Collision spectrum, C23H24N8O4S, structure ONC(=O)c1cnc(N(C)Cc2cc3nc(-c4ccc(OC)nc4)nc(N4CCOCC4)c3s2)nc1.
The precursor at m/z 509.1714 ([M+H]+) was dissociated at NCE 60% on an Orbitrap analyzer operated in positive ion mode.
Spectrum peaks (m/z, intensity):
- 163.061 | 26
- 257.062 | 13
- 270.070 | 8
- 271.076 | 9
- 283.066 | 20
- 284.073 | 37
- 297.081 | 13
- 298.089 | 12
- 301.088 | 8
- 329.106 | 18
- 342.114 | 100
- 392.129 | 12
